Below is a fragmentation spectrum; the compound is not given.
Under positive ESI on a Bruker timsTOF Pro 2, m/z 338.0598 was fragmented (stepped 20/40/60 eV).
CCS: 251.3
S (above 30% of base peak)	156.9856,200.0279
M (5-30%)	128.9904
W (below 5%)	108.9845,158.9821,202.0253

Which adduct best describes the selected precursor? [M+H]+. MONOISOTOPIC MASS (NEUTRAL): 337.0517. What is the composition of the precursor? C16H14ClFNO4+. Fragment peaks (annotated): 200.0279 C9H8ClFNO+; 156.9856 C7H3ClFO+; 128.9904 C6H3ClF+. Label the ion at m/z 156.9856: C7H3ClFO+. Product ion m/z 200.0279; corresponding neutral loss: C7H6O3. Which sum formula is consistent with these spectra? C16H13ClFNO4. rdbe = 10. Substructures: amide, benzene ring, aryl fluoride, aryl chloride. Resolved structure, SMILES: O=C(NCCOc1ccc2c(c1)OCO2)c1ccc(F)cc1Cl. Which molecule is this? N-[2-(1,3-dioxaindan-5-yloxy)ethyl]-2-chloro-4-fluorobenzamide.
